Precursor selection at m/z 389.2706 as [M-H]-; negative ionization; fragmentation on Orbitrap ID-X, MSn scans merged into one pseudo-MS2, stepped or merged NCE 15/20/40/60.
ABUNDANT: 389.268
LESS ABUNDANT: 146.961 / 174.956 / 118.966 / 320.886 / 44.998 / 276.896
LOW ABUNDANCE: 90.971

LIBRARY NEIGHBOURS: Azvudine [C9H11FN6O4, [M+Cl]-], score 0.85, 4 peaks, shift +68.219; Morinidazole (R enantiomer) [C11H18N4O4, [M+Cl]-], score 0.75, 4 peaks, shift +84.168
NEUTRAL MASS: 390.2770
CANDIDATE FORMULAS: C17H35F5N4 (-0.8 ppm), C24H38O4 (+2.2 ppm), C12H33F3N10O (-3.1 ppm), C19H39ClN4O2 (+4.4 ppm); 12 CHNOPSFCl formulas within 5 ppm
FORMULA: C24H38O4
FRAGMENTS: 44.998 CHO2-
GROUPS: carboxylic acid, ketone, alcohol, steroid-type tetracycle
SMILES: CC(CCC(=O)O)C1CCC2C3CCC4CC(O)CCC4(C)C3CC(=O)C12C
NAME: 12-Ketolithocholic acid
